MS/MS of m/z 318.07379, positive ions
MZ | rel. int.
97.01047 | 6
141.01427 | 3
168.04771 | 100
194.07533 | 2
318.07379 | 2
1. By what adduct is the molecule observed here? [M+H]+
2. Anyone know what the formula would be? C15H15N3OS2
3. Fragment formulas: 168.04771 C8H10NOS+, 97.01047 C5H5S+
4. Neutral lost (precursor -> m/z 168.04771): C7H6N2S
5. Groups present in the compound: amide, thiophene, pyrazole
6. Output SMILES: Cc1csc(C(=O)NCC(c2ccsc2)n2cccn2)c1
7. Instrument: Orbitrap ID-X
8. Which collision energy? NCE 30%
